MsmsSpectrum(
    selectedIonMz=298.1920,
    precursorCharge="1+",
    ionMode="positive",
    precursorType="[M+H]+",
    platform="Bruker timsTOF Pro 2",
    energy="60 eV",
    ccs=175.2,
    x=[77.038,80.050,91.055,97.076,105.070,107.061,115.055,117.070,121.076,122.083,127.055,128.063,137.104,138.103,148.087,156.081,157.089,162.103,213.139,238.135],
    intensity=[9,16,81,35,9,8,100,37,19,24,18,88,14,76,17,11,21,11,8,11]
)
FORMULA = C18H23N3O
SMILES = Cc1nc(C)c(C)c(NCC2(c3ccccc3)CC(O)C2)n1
